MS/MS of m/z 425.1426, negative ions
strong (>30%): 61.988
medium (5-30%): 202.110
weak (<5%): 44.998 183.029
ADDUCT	[M+HCOO]-
NEUTRAL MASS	380.1444
FORMULA	C15H20N6O6
FRAGMENTS	202.110 C10H12N5-; 61.988 NO3-; 44.998 CHO2-
CLASS	Nucleosides, nucleotides, and analogues > Purine nucleosides
NAME	Trabodenoson
SMILES	O=[N+]([O-])OCC1OC(n2cnc3c(NC4CCCC4)ncnc32)C(O)C1O
INSTRUMENT	Orbitrap ID-X
COLLISION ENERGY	20% (normalized)
